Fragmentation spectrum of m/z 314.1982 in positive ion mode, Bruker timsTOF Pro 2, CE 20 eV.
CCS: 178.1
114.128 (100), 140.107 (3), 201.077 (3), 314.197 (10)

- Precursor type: [M+H]+
- Molecular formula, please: C17H23N5O
- Fragment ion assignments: 201.077 C10H9N4O+; 140.107 C8H14NO+; 114.128 C7H16N+
- Structure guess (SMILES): c1c(CNC(=O)N2CCC(C)CC2C)cccc1-n1cncn1
